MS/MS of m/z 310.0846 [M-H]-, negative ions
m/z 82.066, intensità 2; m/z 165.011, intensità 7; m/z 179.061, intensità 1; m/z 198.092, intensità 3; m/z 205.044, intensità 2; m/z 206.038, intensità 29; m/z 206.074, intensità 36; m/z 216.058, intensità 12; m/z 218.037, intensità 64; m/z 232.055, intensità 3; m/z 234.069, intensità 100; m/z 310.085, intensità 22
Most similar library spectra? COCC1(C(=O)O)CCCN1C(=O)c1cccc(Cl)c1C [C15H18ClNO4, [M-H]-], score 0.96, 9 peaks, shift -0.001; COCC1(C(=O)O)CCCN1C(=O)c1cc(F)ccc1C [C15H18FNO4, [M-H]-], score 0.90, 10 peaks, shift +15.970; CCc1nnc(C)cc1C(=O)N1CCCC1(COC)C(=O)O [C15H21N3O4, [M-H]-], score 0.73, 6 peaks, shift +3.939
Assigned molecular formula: C15H18ClNO4
Q: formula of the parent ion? C15H17ClNO4-
Fragmentation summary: 234.069 C13H13ClNO-; 232.055 C13H11ClNO-; 218.037 C12H9ClNO-; 216.058 C13H11ClN-; 206.074 C12H13ClN-; 206.038 C11H9ClNO-; 165.011 C9H6ClO-
Enter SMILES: COCC1(C(=O)O)CCCN1C(=O)c1cc(Cl)ccc1C
Instrument: Bruker timsTOF Pro 2
Energy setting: 20 eV
Collision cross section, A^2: 167.4
